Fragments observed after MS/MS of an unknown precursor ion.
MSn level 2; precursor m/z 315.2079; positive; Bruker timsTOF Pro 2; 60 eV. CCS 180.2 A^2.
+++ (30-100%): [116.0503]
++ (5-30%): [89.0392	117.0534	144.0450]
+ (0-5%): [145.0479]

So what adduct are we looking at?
[M+H]+
Formula:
C19H26N2O2
What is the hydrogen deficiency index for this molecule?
8
Which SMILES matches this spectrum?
C(CC1(CNC(=O)c2ccc3cc[nH]c3c2)CCCCC1)OC
